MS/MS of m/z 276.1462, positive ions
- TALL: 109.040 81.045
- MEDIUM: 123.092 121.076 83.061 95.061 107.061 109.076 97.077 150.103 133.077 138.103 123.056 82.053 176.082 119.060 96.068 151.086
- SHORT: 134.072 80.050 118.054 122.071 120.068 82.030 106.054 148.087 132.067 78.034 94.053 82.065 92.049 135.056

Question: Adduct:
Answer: [M+H]+
Question: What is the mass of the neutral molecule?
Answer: 275.1382
Question: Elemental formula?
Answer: C13H17N5O2
Question: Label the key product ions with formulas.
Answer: 123.092 C7H11N2+, 109.040 C5H5N2O+, 81.045 C4H5N2+
Question: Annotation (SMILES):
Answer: Cc1nc(C(=O)NC2CCOC2c2nccn2C)c[nH]1
Question: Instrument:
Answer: Bruker timsTOF Pro 2
Question: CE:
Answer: 60 eV
Question: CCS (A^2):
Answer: 163.5
